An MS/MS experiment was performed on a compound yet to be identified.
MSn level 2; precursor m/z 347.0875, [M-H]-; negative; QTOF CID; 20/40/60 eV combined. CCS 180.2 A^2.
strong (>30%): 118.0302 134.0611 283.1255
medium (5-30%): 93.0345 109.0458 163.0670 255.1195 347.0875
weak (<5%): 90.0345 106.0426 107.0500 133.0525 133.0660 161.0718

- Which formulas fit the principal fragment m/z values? 134.0611 C8H8NO-, 118.0302 C7H4NO-, 109.0458 C7H6F-
- What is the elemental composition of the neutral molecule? C17H17FN2O3S
- Annotation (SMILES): O=S(=O)(Cc1noc2ccccc12)NCCCc1cccc(F)c1
